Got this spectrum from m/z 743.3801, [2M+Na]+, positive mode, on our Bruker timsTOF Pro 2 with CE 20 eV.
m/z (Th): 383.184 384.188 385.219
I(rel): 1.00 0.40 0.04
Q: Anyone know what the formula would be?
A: C22H24N4O
Q: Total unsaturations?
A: 13
